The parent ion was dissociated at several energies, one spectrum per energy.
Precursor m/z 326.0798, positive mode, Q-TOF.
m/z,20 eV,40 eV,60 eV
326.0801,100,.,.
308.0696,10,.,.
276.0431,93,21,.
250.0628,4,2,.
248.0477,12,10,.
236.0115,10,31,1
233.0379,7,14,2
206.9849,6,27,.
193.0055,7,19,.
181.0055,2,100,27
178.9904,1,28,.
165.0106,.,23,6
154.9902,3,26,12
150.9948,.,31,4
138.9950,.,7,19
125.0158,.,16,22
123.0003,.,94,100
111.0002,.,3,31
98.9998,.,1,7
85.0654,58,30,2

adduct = [M+H]+
fragments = 308.0696 C15H15ClNO4+; 276.0431 C14H11ClNO3+; 248.0477 C13H11ClNO2+; 236.0115 C11H7ClNO3+; 206.9849 C10H4ClO3+; 181.0055 C9H6ClO2+; 178.9904 C9H4ClO2+; 165.0106 C9H6ClO+
formula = C15H16ClNO5
smiles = COCC(C)(O)CNC(=O)c1cc(=O)c2cc(Cl)ccc2o1
